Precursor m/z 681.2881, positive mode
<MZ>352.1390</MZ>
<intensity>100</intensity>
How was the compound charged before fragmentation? [2M+Na]+. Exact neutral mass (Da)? 329.1488. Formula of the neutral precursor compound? C16H19N5O3. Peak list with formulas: 352.1390 C16H19N5NaO3+. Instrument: Bruker timsTOF Pro 2. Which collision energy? 40 eV. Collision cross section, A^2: 271.8.
